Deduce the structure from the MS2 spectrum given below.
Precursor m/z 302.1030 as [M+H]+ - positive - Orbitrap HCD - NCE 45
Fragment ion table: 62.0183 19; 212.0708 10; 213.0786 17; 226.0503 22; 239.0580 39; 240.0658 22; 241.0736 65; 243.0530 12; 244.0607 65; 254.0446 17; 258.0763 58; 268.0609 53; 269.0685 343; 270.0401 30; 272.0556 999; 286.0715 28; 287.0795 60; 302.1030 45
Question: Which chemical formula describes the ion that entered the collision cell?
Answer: C16H16NO5+
Question: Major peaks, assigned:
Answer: 287.0795 C15H13NO5+; 272.0556 C14H10NO5+; 269.0685 C15H11NO4+; 244.0607 C13H10NO4+; 241.0736 C14H11NO3+
Question: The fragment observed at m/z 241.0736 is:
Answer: C14H11NO3+
Question: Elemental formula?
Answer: C16H15NO5
Question: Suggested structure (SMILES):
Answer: COc1cc2c(c(O)c1OC)c(=O)c1cccc(O)c1n2C
Question: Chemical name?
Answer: 1,5-dihydroxy-2,3-dimethoxy-10-methyl-9-acridone
